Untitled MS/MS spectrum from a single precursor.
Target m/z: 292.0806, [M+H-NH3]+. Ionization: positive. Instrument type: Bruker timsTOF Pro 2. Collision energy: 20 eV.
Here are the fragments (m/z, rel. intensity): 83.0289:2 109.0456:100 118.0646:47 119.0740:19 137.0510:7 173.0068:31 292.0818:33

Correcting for [M+H-NH3]+, the parent compound comes out at 292.0806 + 16.0193 = 308.0999 Da.
Within 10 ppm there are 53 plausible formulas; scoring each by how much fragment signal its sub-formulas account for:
C13H11F3N6 +0.5 ppm, 100%
C8H17FN8S2 -0.9 ppm, 100%
C15H17FN2O2S +1.3 ppm, 100%
C10H12F4N6O -3.2 ppm, 100%
Spectrum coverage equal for C15H17FN2O2S and C13H11F3N6. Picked C15H17FN2O2S, +1.3 ppm, RDBE 8.
Peak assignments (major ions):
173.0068 C7H6FO2S+, loss of C8H9N
118.0646 C8H8N+, loss of C7H7FO2S
109.0456 C7H6F+, loss of C8H9NO2S; fluorobenzyl
Pieces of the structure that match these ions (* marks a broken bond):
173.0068 *S(=O)(=O)c1cccc(F)c1C
118.0646 *CC(N)c1ccccc1
109.0456 *c1cccc(F)c1C
Solution: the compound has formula C15H17FN2O2S and SMILES Cc1c(F)cccc1S(=O)(=O)NCC(N)c1ccccc1.
